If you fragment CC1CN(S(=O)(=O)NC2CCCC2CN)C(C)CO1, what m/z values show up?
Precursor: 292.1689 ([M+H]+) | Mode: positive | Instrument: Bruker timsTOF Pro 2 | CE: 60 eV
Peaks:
69.071/4% [C5H9+] 70.066/2% [C4H8N+] 77.039/25% [C6H5+] 79.055/84% [C6H7+] 79.981/16% [H2NO2S+] 80.050/5% [C5H6N+] 81.071/100% [C6H9+] 82.065/4% [C5H8N+] 84.081/6% [C5H10N+] 96.081/12% [C6H10N+] 98.097/44% [C6H12N+] 109.007/11% 116.108/86% [C6H14NO+] 135.022/6% [C3H7N2O2S+]
